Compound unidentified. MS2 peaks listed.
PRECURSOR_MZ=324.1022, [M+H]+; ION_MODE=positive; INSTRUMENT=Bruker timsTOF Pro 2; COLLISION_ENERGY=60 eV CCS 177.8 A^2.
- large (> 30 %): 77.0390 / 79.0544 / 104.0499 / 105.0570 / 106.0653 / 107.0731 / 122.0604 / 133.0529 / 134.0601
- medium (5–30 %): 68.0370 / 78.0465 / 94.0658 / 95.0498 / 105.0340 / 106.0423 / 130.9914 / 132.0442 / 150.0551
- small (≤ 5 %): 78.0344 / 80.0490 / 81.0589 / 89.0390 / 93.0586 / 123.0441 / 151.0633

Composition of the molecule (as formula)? C14H17N3O4S
Which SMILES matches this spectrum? Cc1cc(NS(=O)(=O)c2cnn(C(C)C)c2)ccc1C(=O)O
